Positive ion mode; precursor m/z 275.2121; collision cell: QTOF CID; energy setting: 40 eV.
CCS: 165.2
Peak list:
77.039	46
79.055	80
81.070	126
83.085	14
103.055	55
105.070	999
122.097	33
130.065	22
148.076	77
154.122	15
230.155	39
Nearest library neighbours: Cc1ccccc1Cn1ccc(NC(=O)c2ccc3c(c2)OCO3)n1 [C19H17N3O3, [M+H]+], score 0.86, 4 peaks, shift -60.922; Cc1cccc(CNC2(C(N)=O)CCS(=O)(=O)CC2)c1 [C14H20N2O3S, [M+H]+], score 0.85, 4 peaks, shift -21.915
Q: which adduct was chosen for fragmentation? [M+H]+
Suggest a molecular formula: C17H26N2O
Losses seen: C2H7N (dimethylamine or ethylamine) to 230.155
Any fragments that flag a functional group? 77.039 = phenyl
Structure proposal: CN(C)C1CCCC(C(=O)NCCc2ccccc2)C1
